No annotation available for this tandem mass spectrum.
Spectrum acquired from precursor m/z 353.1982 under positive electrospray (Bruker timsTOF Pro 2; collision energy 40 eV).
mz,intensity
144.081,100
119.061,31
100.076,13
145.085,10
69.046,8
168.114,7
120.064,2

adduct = [M+H]+
formula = C20H24N4O2
smiles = COC1CC(c2ncc[nH]2)N(C(=O)CCc2cn(C)c3ccccc23)C1
